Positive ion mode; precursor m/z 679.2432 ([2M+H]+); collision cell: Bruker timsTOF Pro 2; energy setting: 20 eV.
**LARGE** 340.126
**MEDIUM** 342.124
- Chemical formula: C14H21N5OS2
